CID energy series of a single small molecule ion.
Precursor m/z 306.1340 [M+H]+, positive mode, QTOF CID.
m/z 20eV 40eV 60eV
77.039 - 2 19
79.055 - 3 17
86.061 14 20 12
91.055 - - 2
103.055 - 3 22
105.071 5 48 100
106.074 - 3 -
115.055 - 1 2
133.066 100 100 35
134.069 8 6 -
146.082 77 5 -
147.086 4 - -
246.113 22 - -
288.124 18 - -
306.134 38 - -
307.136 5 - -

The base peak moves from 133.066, C9H9O+, at the lowest energy to 105.071, C8H9+, at the highest.
Key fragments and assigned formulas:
288.124 C16H18NO4+, 246.113 C14H16NO3+, 146.082 C6H12NO3+, 133.066 C9H9O+, 105.071 C8H9+, 103.055 C8H7+, 86.061 C4H8NO+, 79.055 C6H7+
State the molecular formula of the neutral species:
C16H19NO5
Molecular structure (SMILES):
O=C(O)CC1COCCN1C(=O)C1CCOc2ccccc21
